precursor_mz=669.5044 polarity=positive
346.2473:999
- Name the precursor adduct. [2M+Na]+
- What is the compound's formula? C18H33N3O2
- Note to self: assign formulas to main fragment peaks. 346.2473 C18H33N3NaO2+
- Which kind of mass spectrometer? Bruker timsTOF Pro 2
- CE: 40 eV
- CCS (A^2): 256.4
